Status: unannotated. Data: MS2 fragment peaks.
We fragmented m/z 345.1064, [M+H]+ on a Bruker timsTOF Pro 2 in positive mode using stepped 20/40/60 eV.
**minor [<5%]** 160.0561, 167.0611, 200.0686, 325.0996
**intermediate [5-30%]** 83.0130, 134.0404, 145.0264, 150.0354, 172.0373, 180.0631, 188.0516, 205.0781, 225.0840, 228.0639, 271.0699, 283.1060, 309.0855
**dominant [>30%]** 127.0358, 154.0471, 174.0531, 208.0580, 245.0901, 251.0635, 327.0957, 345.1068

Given [M+H]+, one obtains M = 345.1064 - 1.0073 = 344.0991 Da.
95 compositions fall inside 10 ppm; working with C15H15F3N2O4 (+2.1 ppm; RDBE 8).
Peak-by-peak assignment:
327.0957 C15H14F3N2O3+, loss of water (H2O)
309.0855 C15H12F3N2O2+, loss of two waters (H4O2)
271.0699 C12H10F3N2O2+, loss of C3H6O2 (methyl acetate or propionic acid)
245.0901 C11H12F3N2O+, loss of C4H4O3
228.0639 C11H9F3NO+, loss of C4H7NO3
174.0531 C8H7F3N+, loss of C7H9NO4
127.0358 C7H5F2+, loss of C8H11FN2O4
Spectrum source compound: FC(F)(F)c1ccccc1N1CCC(NC(=O)C(C)C(=O)O)C1=O, C15H15F3N2O4.
